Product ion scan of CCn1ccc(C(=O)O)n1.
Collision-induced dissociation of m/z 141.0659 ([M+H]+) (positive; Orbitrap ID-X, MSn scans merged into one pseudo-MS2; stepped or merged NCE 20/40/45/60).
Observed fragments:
40.0182;15
53.0021;3
67.0177;4
95.0239;100 [C4H3N2O+]
113.0343;11 [C4H5N2O2+]
123.0553;20 [C6H7N2O+]
141.0663;80 [C6H9N2O2+]
